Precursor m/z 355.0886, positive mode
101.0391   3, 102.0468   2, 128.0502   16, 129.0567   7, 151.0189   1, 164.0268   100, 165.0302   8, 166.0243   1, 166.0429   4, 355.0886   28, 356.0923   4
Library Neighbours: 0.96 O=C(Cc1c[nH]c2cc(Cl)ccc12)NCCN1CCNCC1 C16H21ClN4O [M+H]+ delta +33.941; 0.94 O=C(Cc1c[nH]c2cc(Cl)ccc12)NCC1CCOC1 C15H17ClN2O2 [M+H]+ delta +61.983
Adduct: [M+H]+
Candidate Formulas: C16H19ClN2O3S (+2.4 ppm), C9H18F3N2O7P (+2.7 ppm), C10H19Cl2F3N4O2 (-6.8 ppm), C17H20ClO4P (+7.2 ppm); 128 CHNOPSFCl formulas within 10 ppm
Formula: C16H19ClN2O3S
Fragments: 166.0429 C9H9ClN+, 164.0268 C9H7ClN+, 128.0502 C9H6N+
Rdbe: 8
Groups: amide, sulfone, benzene ring, indole, pyrrolidine, aryl chloride
Smiles: CS(=O)(=O)CC1CCN(C(=O)Cn2ccc3ccc(Cl)cc32)C1
Instrument: Bruker timsTOF Pro 2
Collision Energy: stepped 20/40/60 eV
Ccs: 177.7
